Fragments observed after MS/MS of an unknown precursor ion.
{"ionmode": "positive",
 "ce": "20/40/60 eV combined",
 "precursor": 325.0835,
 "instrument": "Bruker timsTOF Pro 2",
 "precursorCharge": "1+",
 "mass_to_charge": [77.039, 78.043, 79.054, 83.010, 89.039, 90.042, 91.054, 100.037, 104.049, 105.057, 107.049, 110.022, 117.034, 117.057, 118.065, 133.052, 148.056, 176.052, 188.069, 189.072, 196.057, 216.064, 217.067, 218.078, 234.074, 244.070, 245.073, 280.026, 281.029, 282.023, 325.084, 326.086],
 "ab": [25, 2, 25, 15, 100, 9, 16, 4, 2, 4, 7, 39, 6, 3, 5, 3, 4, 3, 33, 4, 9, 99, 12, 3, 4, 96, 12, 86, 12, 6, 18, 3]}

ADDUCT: [M+H]+
FORMULA: C12H15F3N2O3S
SMILES: C(F)(F)(F)CNC(=O)Cc1ccc(S(=O)(=O)NCC)cc1
